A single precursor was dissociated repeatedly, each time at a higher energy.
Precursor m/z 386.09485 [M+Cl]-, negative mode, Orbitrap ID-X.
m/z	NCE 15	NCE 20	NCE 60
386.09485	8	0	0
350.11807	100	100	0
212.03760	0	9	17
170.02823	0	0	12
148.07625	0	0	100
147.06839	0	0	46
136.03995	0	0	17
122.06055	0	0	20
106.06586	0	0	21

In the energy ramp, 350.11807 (C16H20N3O4S-) starts as the base peak and 148.07625 (C9H10NO-) ends as it.
Question: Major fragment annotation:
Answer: 350.11807 C16H20N3O4S-, 170.02823 C7H8NO2S-, 148.07625 C9H10NO-, 122.06055 C7H8NO-, 106.06586 C7H8N-
Question: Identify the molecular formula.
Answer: C16H21N3O4S
Question: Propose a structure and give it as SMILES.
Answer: CC(=O)Nc1cc(S(=O)(=O)N2CCN(C3CC3)C(=O)C2)ccc1C
